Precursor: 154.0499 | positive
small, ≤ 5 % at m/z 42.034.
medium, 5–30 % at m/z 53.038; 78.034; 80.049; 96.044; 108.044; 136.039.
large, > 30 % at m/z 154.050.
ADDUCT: [M+H]+
CANDIDATE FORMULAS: C7H7NO3 (+0.2 ppm), C5H9F2NS (+1.6 ppm)
FORMULA: C7H7NO3
PRECURSOR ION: C7H8NO3+
RDBE: 5
SMILES: Cn1cccc(C(=O)O)c1=O
INSTRUMENT: Orbitrap ID-X
COLLISION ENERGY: stepped or merged NCE 20/60
